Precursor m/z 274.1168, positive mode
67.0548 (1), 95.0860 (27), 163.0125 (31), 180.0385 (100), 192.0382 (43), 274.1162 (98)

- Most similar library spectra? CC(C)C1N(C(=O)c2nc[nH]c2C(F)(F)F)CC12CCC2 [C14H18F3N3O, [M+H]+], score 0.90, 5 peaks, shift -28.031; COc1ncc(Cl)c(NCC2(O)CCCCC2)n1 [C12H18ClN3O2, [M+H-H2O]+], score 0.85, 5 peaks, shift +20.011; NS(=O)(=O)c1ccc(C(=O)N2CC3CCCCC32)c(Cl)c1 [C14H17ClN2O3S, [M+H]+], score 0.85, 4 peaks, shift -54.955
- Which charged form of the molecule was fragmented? [M+H-H2O]+
- Formulas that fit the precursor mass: C13H20F2NO2P (+0.4 ppm), C12H16F3N3O2 (+2.2 ppm), C12H22ClN3OS (+9.9 ppm); 21 CHNOPSFCl formulas within 10 ppm
- Which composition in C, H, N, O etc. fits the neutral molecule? C12H16F3N3O2
- Inferred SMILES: O=C(NCC1CCCCC1O)c1nc[nH]c1C(F)(F)F
- MS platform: Bruker timsTOF Pro 2
- Energy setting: 20 eV
- Collision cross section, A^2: 152.1
